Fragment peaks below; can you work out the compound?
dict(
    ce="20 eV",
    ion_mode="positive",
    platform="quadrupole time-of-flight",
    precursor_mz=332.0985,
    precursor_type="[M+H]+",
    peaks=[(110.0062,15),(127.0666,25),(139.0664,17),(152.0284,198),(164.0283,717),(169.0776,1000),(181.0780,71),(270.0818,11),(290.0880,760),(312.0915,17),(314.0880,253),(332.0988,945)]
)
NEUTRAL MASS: 331.0903
PRECURSOR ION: C15H15FN5OS+
FRAGMENTS: 314.0880 C15H13FN5S+; 290.0880 C13H13FN5S+; 181.0780 C9H10FN2O+; 169.0776 C8H10FN2O+
NEUTRAL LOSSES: H2O (water) to 314.0880, C2H2O (ketene) to 290.0880
FORMULA: C15H14FN5OS
RDBE: 11
GROUPS: amide, aniline nitrogen, benzene ring, thiophene, aryl fluoride
SMILES: CC(=O)Nc1ccc(F)c(NCc2nc(-c3cccs3)n[nH]2)c1
